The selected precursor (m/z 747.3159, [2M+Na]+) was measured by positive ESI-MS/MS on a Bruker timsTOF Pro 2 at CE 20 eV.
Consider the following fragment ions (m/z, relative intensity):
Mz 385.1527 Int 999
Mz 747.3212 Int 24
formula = C22H22N2O3
precursor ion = C44H44N4NaO6+
fragments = 385.1527 C22H22N2NaO3+
